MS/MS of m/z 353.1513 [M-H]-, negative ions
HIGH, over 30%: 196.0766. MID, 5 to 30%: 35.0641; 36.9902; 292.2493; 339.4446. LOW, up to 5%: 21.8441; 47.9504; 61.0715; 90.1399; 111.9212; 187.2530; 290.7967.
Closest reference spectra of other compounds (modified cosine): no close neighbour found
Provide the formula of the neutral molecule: C20H22N2O4
The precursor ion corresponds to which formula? C20H21N2O4-
Q: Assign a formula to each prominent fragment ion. 196.0766 C13H10NO-
Canonical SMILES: CC(C)N(CCC(=O)O)C(=O)c1cncc(-c2ccc3c(c2)CCO3)c1
Instrument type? Bruker timsTOF Pro 2
Energy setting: 60 eV
CCS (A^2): 260.3
